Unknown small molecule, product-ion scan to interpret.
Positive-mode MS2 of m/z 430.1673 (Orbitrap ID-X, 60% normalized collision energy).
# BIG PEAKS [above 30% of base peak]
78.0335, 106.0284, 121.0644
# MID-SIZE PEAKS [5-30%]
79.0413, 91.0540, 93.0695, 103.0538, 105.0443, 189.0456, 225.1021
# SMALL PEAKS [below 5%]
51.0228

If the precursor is [M+H]+, then M = 430.1673 - 1.0073 = 429.1600 Da.
Formula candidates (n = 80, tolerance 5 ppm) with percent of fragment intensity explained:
C24H20FN5O2 -0.2 ppm, 100%
C25H24N3O2P -1.4 ppm, 100%
C26H24ClN3O -1.8 ppm, 100%
Coverage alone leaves C24H20FN5O2 and C25H24N3O2P tied. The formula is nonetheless C24H20FN5O2 (-0.2 ppm, RDBE 17).
Explaining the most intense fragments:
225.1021 C14H13N2O+, loss of C10H8FN3O
189.0456 C10H6FN2O+, loss of C14H15N3O
106.0284 C6H4NO+, loss of C18H17FN4O
105.0443 C6H5N2+, loss of C18H16FN3O2
103.0538 C8H7+, loss of C16H14FN5O2
91.0540 C7H7+, loss of C17H14FN5O2; benzyl/tropylium
78.0335 C5H4N+, loss of C19H17FN4O2
Parts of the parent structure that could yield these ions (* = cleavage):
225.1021 *C(C)c1ccc(NC(=O)c2ccncc2)cc1
189.0456 *C(=O)c1cn[nH]c1-c1ccccc1F
106.0284 *C(=O)c1ccncc1
103.0538 *c1ccc(C(*)C)cc1
Annotation: CC(NC(=O)c1cn[nH]c1-c1ccccc1F)c1ccc(NC(=O)c2ccncc2)cc1, C24H20FN5O2
Some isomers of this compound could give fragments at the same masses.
